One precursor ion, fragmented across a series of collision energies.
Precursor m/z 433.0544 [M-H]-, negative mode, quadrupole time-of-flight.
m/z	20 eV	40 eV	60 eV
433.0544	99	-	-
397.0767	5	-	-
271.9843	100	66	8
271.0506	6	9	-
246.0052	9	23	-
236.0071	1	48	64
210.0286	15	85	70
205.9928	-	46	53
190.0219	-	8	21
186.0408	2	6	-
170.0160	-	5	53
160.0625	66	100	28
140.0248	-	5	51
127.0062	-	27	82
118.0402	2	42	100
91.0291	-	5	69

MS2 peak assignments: 271.9843 C10H2ClF3N3O-, 246.0052 C9H4ClF3N3-, 236.0071 C10HF3N3O-, 210.0286 C9H3F3N3-, 205.9928 C9H2ClFN3-, 190.0219 C9H2F2N3-, 160.0625 C7H6N5-, 140.0248 C8H2N3-. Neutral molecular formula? C17H10ClF3N8O. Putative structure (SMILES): O=C(Nc1ccc(-n2cncn2)nc1)c1cnn(-c2ncccc2Cl)c1C(F)(F)F.
